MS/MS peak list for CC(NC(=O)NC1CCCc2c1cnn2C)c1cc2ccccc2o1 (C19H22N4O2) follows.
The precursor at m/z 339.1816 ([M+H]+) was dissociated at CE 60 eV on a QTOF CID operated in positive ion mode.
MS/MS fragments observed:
       m/z Intensität
---------------------
   77.0397         71
   79.0550         23
   80.0501         24
   91.0552         75
   92.0507         22
   93.0581        126
   94.0659        257
   95.0621        357
  106.0662         29
  108.0817        102
  109.0769         63
  115.0549        107
  117.0706        100
  118.0653         35
  119.0617         94
  120.0690        108
  133.0768         63
  135.0925       1000
  145.0656         67
  178.0985        228
